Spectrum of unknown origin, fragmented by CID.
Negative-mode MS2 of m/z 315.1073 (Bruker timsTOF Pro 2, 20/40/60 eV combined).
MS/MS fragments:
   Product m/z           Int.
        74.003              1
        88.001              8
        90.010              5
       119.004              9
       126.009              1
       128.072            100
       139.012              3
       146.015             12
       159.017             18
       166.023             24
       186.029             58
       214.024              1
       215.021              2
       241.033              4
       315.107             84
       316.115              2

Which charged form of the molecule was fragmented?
[M-H]-
What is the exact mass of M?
316.1147
Precursor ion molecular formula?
C13H14F3N4O2-
What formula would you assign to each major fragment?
186.029 C7H3F3N3-, 166.023 C7H2F2N3-, 146.015 C7HFN3-, 128.072 C6H10NO2-
Assign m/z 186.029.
C7H3F3N3-
Fragment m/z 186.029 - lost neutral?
C6H11NO2
Which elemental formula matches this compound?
C13H15F3N4O2
What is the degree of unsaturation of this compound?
7
Contained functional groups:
amide, alcohol, imidazole, trifluoromethyl
Predicted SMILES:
CC(C)C(CO)NC(=O)c1nc(C(F)(F)F)n2ccncc12
Assigned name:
N-[(2S)-1-hydroxy-3-methylbutan-2-yl]-3-(trifluoromethyl)imidazo[1,5-a]pyrazine-1-carboxamide
